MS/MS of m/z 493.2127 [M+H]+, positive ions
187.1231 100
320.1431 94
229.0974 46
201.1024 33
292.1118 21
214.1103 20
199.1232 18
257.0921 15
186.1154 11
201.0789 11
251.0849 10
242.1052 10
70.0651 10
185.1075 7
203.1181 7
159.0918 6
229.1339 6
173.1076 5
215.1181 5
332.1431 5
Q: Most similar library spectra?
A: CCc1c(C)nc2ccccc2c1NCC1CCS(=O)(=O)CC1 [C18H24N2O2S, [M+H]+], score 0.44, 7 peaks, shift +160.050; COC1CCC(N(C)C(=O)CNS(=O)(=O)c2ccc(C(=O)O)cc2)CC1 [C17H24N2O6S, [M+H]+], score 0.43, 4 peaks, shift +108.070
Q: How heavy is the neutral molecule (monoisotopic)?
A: 492.2043
Q: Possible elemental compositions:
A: C15H32Cl2F2N10O2 (-0.1 ppm), C16H32N10O4S2 (+1.0 ppm), C17H33F4N6O2PS (-1.1 ppm), C13H30F6N8O3S (-2.3 ppm), C23H32N4O6S (+2.4 ppm); 148 CHNOPSFCl formulas within 5 ppm
Q: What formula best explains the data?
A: C23H32N4O6S
Q: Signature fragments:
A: 70.0651 = pyrrolinium (proline/pyrrolidine immonium)
Q: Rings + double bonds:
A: 10
Q: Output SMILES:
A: O=C(CN1C(=O)C2CCCCN2c2ccc(S(=O)(=O)N3CCCC3)cc21)NCC1COCCO1
Q: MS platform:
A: Orbitrap ID-X
Q: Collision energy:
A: 60% (normalized)
